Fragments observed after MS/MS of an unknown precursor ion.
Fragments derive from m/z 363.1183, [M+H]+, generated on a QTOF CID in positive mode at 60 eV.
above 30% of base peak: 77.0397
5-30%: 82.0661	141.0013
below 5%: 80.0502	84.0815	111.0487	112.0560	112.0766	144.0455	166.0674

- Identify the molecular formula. C18H19FN2O3S
- Putative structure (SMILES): Fc1ccccc1NC(=O)C1CCN(S(=O)(=O)c2ccccc2)CC1
